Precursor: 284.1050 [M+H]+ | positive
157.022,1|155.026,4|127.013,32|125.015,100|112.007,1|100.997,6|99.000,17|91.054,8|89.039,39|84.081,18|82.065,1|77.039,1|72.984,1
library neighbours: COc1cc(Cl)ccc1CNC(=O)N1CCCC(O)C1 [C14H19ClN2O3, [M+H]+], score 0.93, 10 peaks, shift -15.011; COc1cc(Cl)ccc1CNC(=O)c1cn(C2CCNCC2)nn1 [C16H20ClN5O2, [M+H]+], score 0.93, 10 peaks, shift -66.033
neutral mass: 283.0975
candidate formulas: C14H18ClNO3 (+0.7 ppm), C13H18NO4P (+1.3 ppm), C11H19ClFNO4 (-3.3 ppm), C12H14F5NO (-6.5 ppm), C9H18FN3O4S (-8.8 ppm); 28 CHNOPSFCl formulas within 10 ppm
formula: C14H18ClNO3
fragments: 125.015 C7H6Cl+; 89.039 C7H5+; 84.081 C5H10N+
diagnostic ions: 125.015 = chlorobenzyl; 91.054 = benzyl/tropylium; 84.081 = tetrahydropyridinium (piperidine type)
name: 2-(5-chloro-2-methoxyphenyl)-1-(3-hydroxypiperidin-1-yl)ethan-1-one
smiles: c1cc(OC)c(CC(=O)N2CCCC(O)C2)cc1Cl
instrument: Bruker timsTOF Pro 2
collision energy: 60 eV
ccs: 162.3
